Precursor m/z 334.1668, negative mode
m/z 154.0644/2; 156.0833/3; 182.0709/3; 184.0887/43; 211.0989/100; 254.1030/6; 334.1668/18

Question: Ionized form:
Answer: [M-H]-
Question: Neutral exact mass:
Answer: 335.1746
Question: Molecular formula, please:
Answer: C19H21N5O
Question: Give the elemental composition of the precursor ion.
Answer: C19H20N5O-
Question: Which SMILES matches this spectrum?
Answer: O=C(NC1CC=CCC1)N1CCc2nnc(-c3ccncc3)cc2C1
Question: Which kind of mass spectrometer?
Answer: Bruker timsTOF Pro 2
Question: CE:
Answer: 20 eV
Question: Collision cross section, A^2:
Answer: 190.6
